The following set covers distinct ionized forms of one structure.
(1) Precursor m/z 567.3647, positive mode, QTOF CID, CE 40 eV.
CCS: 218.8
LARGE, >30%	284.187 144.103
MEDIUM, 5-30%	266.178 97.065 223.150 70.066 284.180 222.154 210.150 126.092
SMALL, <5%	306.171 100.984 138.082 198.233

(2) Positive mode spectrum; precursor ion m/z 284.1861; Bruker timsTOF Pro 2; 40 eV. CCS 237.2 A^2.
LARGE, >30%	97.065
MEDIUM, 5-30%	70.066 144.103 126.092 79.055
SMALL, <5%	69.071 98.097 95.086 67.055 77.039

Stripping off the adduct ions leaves 283.1787 from 567.3647 as [2M+H]+; 283.1788 from 284.1861 as [M+H]+.
{"formula": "C15H25NO4", "fragments": "from the [2M+H]+ precursor, 284.187 C15H26NO4+; 266.178 C15H24NO3+; 144.103 C7H14NO2+; 97.065 C6H9O+; 70.066 C4H8N+", "name": "3-[N-cyclopropyl-1-(2,4,5-trimethyloxolan-3-yl)formamido]-2-methylpropanoic acid", "smiles": "CC(CN(C(=O)C1C(C)OC(C)C1C)C1CC1)C(=O)O"}
